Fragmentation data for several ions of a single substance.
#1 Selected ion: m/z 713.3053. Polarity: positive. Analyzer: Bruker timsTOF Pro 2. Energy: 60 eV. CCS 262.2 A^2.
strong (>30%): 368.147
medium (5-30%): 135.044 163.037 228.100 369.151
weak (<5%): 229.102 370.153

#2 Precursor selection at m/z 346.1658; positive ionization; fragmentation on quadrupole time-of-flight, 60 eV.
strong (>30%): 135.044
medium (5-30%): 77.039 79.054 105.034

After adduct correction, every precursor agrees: 345.1580 from 713.3053 as [2M+Na]+; 345.1585 from 346.1658 as [M+H]+.
Formula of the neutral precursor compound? C19H23NO5
Which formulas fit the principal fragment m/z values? from the [M+H]+ precursor, 135.044 C8H7O2+; 105.034 C7H5O+; 79.054 C6H7+; 77.039 C6H5+
In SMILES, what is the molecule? O=C(O)C1CCC(C(=O)N(Cc2ccc3c(c2)OCO3)CC2CC2)C1
